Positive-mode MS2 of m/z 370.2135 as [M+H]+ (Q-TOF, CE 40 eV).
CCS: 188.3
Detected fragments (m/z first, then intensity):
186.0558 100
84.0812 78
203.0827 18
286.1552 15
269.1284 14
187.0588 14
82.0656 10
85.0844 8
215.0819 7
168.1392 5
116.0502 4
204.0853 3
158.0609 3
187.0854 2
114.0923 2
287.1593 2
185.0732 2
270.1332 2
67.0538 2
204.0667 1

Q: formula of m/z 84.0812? C5H10N+
Which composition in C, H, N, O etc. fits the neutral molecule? C21H27N3O3
What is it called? N-[1-(2,2-dimethylpropanoyl)piperidin-4-yl]-5-methyl-2-phenyl-1,3-oxazole-4-carboxamide
Putative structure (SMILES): Cc1oc(-c2ccccc2)nc1C(=O)NC1CCN(C(=O)C(C)(C)C)CC1
